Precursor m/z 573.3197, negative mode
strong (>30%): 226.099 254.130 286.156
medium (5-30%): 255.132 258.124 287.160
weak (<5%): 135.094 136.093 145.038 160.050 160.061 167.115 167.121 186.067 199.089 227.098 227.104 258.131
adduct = [2M-H]-
formula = C16H21N3O2
fragments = 286.156 C16H20N3O2-, 254.130 C15H16N3O-, 226.099 C13H12N3O-
smiles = C(Nc1nc2ccccc2c(=O)[nH]1)C1(CCOC)CCC1
instrument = Bruker timsTOF Pro 2
collision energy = 60 eV
ccs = 246.1
